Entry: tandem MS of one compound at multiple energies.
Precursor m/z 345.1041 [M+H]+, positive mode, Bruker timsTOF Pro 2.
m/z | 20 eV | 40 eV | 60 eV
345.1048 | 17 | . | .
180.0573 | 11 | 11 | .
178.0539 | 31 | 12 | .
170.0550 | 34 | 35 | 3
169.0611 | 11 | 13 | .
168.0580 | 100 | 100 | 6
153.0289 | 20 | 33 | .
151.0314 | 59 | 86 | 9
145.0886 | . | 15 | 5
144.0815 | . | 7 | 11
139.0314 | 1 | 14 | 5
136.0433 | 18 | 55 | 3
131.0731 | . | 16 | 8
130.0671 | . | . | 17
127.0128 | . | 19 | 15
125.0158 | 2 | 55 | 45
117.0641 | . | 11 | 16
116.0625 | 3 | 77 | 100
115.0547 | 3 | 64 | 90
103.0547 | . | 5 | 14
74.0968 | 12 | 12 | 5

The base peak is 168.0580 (C9H11ClN+) when the collision energy is low and 116.0625 (C9H8+) when it is high.
Major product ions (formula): 180.0573 C10H11ClN+, 178.0539 C6H12NO3S+, 168.0580 C9H11ClN+, 151.0314 C9H8Cl+, 145.0886 C10H11N+, 144.0815 C10H10N+, 139.0314 C8H8Cl+, 136.0433 C4H10NO2S+. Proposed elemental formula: C15H21ClN2O3S. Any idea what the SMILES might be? CCN(CC)S(=O)(=O)CC(=O)NC1CC1c1cccc(Cl)c1.
